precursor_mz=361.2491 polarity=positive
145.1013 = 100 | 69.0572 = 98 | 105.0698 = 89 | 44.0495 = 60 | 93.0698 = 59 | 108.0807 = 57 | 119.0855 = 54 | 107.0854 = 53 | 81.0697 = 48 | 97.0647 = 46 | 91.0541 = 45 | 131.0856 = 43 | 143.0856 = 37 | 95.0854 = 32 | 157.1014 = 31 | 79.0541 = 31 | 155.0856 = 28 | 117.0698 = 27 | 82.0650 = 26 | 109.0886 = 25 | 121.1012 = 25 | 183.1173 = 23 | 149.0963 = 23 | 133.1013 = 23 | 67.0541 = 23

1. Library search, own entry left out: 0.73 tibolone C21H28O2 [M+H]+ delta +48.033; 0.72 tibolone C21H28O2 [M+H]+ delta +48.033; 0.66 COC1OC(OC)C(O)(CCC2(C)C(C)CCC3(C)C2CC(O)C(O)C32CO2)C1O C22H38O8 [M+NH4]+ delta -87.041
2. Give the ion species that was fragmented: [M+H]+
3. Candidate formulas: C21H32N2O3 (+1.5 ppm), C18H33FN2O4 (-1.7 ppm), C11H30F2N8O3 (+2.6 ppm), C19H37O4P (-3.1 ppm); 9 CHNOPSFCl formulas within 5 ppm
4. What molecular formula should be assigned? C21H32N2O3
5. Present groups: ketone; primary amine; steroid-type tetracycle
6. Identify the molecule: Istaroxime
7. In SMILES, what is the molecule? CC12CCC3C(CC(=O)C4CC(=NOCCN)CCC43C)C1CCC2=O
8. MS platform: Orbitrap ID-X
9. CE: NCE 60%
